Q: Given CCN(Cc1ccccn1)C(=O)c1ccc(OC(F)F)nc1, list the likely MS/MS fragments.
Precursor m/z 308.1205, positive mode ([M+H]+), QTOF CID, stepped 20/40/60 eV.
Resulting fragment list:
<x>92.050 94.029 122.024 124.020 135.092 172.021 240.113 308.121</x>
<RelativeIntensity>24 130 1000 29 35 595 27 580</RelativeIntensity>
<ann>"C6H6N+" "" "C6H4NO2+" "C6H3FNO+" "C8H11N2+" "C7H4F2NO2+" "C14H14N3O+" "C15H16F2N3O2+"</ann>
